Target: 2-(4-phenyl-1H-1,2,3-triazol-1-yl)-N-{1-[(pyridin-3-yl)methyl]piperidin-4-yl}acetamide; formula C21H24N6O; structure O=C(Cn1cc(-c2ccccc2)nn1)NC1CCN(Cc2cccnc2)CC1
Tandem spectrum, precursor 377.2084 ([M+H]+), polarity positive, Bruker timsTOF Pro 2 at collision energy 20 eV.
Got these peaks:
low abundance (<5%):
93.058 [C6H7N+], 256.144 [C15H18N3O+], 268.145
less abundant (5-30%):
82.066 [C5H8N+], 94.066 [C6H8N+], 173.108 [C11H13N2+], 202.136 [C12H16N3+], 233.153, 284.152 [C15H18N5O+], 349.203
abundant (>30%):
175.124 [C11H15N2+], 377.209 [C21H25N6O+]
